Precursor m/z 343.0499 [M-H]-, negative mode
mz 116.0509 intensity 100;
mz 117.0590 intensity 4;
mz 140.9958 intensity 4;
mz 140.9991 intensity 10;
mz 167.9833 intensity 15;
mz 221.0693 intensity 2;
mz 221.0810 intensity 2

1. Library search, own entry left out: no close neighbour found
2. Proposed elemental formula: C17H13ClN2O4
3. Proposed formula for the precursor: C17H12ClN2O4-
4. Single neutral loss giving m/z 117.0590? C9H5ClNO4
5. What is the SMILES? N#CCc1ccc(C(=O)Nc2ccc(OCC(=O)O)c(Cl)c2)cc1
6. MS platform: Bruker timsTOF Pro 2
7. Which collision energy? 60 eV
8. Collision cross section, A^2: 170.1
